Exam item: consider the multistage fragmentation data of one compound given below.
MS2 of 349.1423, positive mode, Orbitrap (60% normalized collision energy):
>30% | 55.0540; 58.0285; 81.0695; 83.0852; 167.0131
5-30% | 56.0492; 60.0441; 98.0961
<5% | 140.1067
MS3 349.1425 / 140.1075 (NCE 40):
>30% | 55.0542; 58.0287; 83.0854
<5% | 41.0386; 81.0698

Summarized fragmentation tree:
C17H22ClN4O2+, minus C9H8ClN3O gives C8H14NO+
Question: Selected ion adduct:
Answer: [M+H]+
Question: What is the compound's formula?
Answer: C17H21ClN4O2
Question: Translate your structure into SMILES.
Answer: COc1cc(-c2cn(CC(=O)NC3CCCCC3)nn2)ccc1Cl
